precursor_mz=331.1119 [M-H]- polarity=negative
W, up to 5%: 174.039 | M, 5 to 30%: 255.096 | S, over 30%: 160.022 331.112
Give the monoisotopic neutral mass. 332.1195. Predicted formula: C17H20N2O3S. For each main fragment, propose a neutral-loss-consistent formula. 255.096 C15H15N2S-, 174.039 C10H8NS-, 160.022 C9H6NS-. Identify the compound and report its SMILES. COCC1(C(=O)O)CCN(Cc2ncc(-c3ccccc3)s2)C1. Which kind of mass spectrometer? Bruker timsTOF Pro 2. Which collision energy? 20 eV. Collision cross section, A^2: 254.7.
